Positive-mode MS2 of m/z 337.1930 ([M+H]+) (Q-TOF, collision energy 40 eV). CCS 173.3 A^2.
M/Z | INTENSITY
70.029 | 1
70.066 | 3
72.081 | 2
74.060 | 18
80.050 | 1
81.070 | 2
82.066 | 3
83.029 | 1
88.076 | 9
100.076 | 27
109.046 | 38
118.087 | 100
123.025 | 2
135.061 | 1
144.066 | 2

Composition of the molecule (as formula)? C18H25FN2O3
Enter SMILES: c1cc(F)ccc1C1(CNC(=O)N2CCOC(CO)C2)CCCC1
